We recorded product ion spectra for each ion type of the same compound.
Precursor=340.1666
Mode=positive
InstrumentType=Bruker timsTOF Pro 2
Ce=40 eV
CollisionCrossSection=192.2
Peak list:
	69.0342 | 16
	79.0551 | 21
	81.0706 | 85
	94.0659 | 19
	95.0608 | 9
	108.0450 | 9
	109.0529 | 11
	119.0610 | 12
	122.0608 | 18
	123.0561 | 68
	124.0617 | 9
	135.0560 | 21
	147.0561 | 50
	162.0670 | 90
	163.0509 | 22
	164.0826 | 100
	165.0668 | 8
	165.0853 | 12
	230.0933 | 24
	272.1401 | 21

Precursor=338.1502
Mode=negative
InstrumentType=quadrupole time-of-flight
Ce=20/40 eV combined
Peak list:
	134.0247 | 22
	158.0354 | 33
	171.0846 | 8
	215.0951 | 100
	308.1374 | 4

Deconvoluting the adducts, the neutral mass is 339.1593 from 340.1666 as [M+H]+, 339.1575 from 338.1502 as [M-H]-.
formula	C19H21N3O3
fragments	from the [M+H]+ precursor, 164.0826 C8H10N3O+, 162.0670 C8H8N3O+, 147.0561 C8H7N2O+, 123.0561 C6H7N2O+, 81.0706 C6H9+
smiles	O=C(Nc1ccc(OCc2noc(C3CC3)n2)cc1)C1CC=CCC1
